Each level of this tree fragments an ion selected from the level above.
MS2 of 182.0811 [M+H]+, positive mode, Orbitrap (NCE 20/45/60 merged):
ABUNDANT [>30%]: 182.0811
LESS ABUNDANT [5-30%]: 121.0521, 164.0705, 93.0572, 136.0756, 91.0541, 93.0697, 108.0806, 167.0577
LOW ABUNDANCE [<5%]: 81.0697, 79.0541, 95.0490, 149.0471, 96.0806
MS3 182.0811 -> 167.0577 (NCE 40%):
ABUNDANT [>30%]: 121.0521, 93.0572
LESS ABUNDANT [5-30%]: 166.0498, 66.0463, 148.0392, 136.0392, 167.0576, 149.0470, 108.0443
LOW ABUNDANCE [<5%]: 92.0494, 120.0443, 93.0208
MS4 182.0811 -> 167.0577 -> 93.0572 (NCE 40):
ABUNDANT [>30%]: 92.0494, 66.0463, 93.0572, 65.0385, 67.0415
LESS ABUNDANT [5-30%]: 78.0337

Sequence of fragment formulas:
C9H12NO3+ -(CH3)-> C8H9NO3+ -(C2H2O3)-> C6H7N+
Q: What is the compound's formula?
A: C9H11NO3
Q: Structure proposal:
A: CC(C)c1ccc(C(=O)O)c(=O)[nH]1
